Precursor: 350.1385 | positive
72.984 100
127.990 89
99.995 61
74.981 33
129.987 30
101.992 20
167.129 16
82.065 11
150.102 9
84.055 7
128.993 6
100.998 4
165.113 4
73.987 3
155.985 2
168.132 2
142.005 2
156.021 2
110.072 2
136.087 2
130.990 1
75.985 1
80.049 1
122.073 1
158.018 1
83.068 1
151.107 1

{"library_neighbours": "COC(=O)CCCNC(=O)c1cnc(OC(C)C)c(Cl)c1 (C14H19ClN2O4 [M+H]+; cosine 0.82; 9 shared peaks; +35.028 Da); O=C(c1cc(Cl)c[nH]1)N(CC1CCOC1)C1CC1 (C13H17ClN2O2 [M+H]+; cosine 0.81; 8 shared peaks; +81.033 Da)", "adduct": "[M+H]+", "neutral_mass": "349.1306", "formula": "C16H20ClN5O2", "smiles": "CCOc1ccc(Cl)c(C(=O)N2CCC(c3nncn3C)CC2)n1", "instrument": "Bruker timsTOF Pro 2", "collision_energy": "60 eV", "ccs": "176.9"}
